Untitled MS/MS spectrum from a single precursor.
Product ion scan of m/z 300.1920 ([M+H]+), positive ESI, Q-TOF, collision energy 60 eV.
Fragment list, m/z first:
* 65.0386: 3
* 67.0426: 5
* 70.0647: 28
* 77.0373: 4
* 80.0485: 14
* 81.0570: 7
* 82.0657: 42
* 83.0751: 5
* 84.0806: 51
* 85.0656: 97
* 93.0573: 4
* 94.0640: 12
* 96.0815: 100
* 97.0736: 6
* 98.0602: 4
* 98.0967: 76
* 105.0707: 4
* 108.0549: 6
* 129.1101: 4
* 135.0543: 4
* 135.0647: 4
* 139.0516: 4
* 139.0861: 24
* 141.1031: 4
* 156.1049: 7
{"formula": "C14H25N3O4", "smiles": "COCC(=O)N1CCC(NC(=O)NC2CC(OC)C2)CC1"}
